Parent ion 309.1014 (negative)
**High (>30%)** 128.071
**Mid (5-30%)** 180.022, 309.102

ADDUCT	[M-H]-
FORMULA	C15H19ClN2O3
FRAGMENTS	180.022 C9H7ClNO-; 128.071 C6H10NO2-
NAME	1-{2-[(4-chlorophenyl)carbamoyl]ethyl}-2-methylpyrrolidine-2-carboxylic acid
SMILES	CC1(C(=O)O)CCCN1CCC(=O)Nc1ccc(Cl)cc1
INSTRUMENT	Bruker timsTOF Pro 2
COLLISION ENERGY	20 eV
CCS	254.2
